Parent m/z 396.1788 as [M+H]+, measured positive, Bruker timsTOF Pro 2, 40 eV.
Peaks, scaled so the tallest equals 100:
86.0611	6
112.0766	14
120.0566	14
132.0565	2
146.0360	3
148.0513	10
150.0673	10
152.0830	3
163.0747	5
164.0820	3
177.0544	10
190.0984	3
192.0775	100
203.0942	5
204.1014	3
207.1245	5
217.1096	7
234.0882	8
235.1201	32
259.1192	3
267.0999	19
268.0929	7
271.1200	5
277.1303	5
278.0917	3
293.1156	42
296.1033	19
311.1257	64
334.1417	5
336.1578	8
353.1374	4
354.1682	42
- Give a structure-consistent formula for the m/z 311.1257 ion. C15H15N6O2+
- Which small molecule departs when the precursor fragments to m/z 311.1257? C4H7NO
- Elemental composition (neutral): C19H21N7O3
- What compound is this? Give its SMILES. COc1ccc(NC(=O)c2ccnc3ccnn23)c(N2CCN(C(C)=O)CC2)n1
